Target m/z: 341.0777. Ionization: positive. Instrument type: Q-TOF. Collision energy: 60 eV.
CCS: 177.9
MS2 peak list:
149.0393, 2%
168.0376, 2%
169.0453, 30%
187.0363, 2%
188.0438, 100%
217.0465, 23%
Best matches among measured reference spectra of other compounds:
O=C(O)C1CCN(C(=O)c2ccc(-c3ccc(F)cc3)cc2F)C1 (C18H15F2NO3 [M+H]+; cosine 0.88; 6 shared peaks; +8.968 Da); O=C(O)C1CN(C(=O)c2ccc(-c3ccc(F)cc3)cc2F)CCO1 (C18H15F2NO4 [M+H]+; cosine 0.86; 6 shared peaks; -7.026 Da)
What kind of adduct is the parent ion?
[M+H]+
So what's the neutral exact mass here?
340.0693
Which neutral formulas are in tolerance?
C17H12N2O6 (+2.6 ppm), C15H14F2N2O3S (+3.2 ppm), C9H17ClN6O4S (-4.8 ppm), C23H13FS (-5.2 ppm), C13H14ClFN6S (+9.1 ppm); 115 CHNOPSFCl formulas within 10 ppm
Write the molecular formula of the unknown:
C15H14F2N2O3S
Structure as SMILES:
NS(=O)(=O)CCNC(=O)c1ccc(-c2ccc(F)cc2)cc1F
